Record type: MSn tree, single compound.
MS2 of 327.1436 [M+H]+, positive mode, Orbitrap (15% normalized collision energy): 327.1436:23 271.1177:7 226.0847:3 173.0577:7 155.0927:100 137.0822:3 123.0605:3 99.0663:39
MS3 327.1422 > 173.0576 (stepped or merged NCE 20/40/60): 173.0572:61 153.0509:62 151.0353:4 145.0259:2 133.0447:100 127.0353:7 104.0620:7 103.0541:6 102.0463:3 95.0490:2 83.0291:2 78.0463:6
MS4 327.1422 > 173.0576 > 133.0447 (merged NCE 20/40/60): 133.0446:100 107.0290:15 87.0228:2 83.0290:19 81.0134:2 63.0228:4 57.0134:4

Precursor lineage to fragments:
C15H18F3N4O+ -(C6H10N4O)-> C9H8F3+ -(F2H2)-> C9H6F+
Question: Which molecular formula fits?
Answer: C15H17F3N4O
Question: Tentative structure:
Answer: c1(C(C)n2cc(CNC(=O)CC)nn2)ccc(C(F)(F)F)cc1
